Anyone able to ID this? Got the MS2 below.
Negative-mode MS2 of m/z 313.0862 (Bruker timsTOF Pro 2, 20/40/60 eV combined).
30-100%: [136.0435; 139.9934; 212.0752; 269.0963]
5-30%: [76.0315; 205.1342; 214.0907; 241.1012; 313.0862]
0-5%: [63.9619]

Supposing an [M-H]- ion, M works out to 313.0862 + 1.0073 = 314.0935 Da.
63 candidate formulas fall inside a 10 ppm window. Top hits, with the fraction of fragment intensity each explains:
C11H20F2N2O2S2 +0.2 ppm, 97%
C13H18N2O5S -0.5 ppm, 99%
C11H12F2N6O3 -1.3 ppm, 86%
Going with C13H18N2O5S here - most fragments fit it, -0.5 ppm off, RDBE 6.
How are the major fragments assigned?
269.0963 C12H17N2O3S-, loss of carbon dioxide (CO2)
241.1012 C11H17N2O2S-, loss of C2O3
212.0752 C10H14NO2S-, loss of C3H3NO3
139.9934 C6H4O2S-, loss of C7H13N2O3
136.0435 C4H10NO2S-, loss of C9H7NO3
Fragment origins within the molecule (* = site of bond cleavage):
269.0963 *CNC(=O)c1ccc(S(=O)(=O)NC(C)(C)C)cc1
212.0752 *c1ccc(S(=O)(=O)NC(C)(C)C)cc1
139.9934 *c1ccc(S(*)(=O)=O)cc1
136.0435 *S(=O)(=O)NC(C)(C)C
It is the C13H18N2O5S compound drawn as CC(C)(C)NS(=O)(=O)c1ccc(C(=O)NCC(=O)O)cc1.
